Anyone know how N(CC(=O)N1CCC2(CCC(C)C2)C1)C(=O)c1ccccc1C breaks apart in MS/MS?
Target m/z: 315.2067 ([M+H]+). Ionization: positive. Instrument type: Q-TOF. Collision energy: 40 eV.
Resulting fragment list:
119.050 100
91.055 45
140.144 30
152.144 8
Collision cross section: 183.2
